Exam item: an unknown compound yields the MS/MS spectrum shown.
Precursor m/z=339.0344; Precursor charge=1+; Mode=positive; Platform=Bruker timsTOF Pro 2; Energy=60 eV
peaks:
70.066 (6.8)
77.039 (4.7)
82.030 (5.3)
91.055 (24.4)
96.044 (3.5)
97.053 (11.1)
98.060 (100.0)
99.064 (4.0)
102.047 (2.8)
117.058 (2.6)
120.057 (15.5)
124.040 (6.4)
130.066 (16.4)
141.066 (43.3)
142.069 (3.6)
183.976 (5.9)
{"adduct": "[M+H]+", "formula": "C14H15BrN2O3", "smiles": "Cc1nc(C)c(C(=O)NC(CO)c2ccc(Br)cc2)o1"}
